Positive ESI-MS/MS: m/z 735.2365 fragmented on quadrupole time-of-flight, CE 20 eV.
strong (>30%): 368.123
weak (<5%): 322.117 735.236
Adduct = [2M+H]+
Formula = C17H16F3N3O3
